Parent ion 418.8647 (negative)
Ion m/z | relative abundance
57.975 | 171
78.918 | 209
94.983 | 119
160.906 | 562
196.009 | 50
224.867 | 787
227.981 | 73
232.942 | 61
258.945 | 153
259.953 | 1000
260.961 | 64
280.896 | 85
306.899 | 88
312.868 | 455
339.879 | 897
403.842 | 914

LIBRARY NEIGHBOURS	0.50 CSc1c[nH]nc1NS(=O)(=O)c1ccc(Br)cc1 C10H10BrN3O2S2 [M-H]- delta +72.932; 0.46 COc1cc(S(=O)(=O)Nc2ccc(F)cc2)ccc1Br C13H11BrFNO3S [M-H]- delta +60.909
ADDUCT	[M-H]-
FORMULA	C12H9BrN2O2S4
GROUPS	aniline nitrogen; sulfonamide; thioether; benzene ring; thiophene; thiazole; aryl bromide
NAME	Cyto6H6
SMILES	CSc1nc2ccc(NS(=O)(=O)c3ccc(Br)s3)cc2s1
INSTRUMENT	Orbitrap ID-X
COLLISION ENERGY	NCE 45%
